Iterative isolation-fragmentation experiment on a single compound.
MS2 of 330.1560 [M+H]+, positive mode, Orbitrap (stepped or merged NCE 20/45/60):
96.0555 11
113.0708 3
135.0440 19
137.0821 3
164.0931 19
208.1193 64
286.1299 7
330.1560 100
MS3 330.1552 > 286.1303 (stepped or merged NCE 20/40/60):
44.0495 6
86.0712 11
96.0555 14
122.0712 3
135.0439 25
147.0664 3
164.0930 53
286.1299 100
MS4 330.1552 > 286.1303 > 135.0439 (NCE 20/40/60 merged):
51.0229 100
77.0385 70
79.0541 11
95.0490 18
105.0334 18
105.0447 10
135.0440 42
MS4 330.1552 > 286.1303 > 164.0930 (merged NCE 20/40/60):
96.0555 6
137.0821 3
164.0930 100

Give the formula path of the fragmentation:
C16H20N5O3+ -(C2H4O)-> C14H16N5O2+ -(C6H9N5)-> C8H7O2+
C16H20N5O3+ -(C2H4O)-> C14H16N5O2+ -(C7H6O2)-> C7H10N5+
So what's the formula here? C16H19N5O3. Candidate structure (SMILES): Nc1nc(N2CCOCC2)nc(N)c1Cc1ccc2c(c1)OCO2.
